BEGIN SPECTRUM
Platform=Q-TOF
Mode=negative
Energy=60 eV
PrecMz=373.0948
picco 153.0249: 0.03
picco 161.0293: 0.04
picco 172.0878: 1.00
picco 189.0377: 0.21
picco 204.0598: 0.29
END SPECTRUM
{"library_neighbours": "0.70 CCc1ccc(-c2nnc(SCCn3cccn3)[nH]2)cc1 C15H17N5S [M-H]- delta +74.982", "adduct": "[M-H]-", "neutral_mass": "374.1013", "formula": "C18H16F2N4OS", "smiles": "Cc1cccc(-c2nnc(SCC(=O)Nc3ccc(F)c(F)c3)n2C)c1"}
